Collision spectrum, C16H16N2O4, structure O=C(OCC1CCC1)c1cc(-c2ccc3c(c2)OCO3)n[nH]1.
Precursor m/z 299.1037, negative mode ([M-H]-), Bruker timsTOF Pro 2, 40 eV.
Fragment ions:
271.1083:10[C15H15N2O3-] 270.1012:19[C15H14N2O3-] 242.0698:14[C13H10N2O3-] 215.0830:10[C12H11N2O2-] 197.0720:10[C12H9N2O-] 187.0511:16[C10H7N2O2-] 159.0564:33[C9H7N2O-] 158.0484:12[C9H6N2O-] 146.0249:11[C8H4NO2-] 143.0252:14[C8H3N2O-] 129.0345:9 118.0301:100
Collision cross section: 179.3
